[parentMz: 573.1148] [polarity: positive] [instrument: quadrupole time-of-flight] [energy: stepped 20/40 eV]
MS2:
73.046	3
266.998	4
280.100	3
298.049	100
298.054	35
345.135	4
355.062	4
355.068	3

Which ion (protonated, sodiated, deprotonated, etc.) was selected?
[2M+Na]+
Predicted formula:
C14H13NO3S
